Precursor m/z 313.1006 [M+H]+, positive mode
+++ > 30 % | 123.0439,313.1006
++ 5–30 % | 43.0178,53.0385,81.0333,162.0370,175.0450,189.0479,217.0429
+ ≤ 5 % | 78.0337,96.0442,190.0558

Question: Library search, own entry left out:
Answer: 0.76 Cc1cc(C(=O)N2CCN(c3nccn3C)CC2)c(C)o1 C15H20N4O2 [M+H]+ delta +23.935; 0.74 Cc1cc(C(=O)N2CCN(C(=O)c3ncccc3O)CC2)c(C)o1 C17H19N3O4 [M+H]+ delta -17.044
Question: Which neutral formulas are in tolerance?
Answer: C8H18FN6O2PS (-0.1 ppm), C17H16N2O2S (+0.2 ppm), C12H19F2O5P (-1.6 ppm), C13H19ClF2O4 (-2.1 ppm), C11H22Cl2N4S (-2.9 ppm); 26 CHNOPSFCl formulas within 5 ppm
Question: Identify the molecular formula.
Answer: C17H16N2O2S
Question: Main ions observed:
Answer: 189.0479 C10H9N2S+; 123.0439 C7H7O2+; 43.0178 C2H3O+
Question: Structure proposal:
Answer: Cc1cc(C(=O)NCc2ccnc(-c3ccsc3)c2)c(C)o1
Question: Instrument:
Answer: Orbitrap ID-X, MSn scans merged into one pseudo-MS2
Question: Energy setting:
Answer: stepped or merged NCE 20/40/60
